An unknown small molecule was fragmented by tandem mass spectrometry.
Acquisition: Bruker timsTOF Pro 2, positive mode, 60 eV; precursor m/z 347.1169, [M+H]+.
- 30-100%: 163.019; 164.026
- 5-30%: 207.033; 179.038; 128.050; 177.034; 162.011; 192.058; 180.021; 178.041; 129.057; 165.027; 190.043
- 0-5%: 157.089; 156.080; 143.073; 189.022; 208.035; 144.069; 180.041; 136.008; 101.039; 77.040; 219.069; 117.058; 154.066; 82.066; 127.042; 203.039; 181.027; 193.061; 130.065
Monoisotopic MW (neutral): 346.1084
Precursor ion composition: C18H20ClN2O3+
Annotated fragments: 207.033 C10H8ClN2O+; 179.038 C9H8ClN2+; 164.026 C9H7ClN+
What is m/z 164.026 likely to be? C9H7ClN+
Which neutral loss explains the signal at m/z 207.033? C8H12O2
Telltale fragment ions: 77.040 = phenyl
Proposed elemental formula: C18H19ClN2O3
Sum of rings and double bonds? 10
What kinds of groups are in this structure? amide, benzene ring, pyridine, aryl chloride
Enter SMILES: O=C(NC1CCOC12CCOCC2)c1ccnc2cc(Cl)ccc12
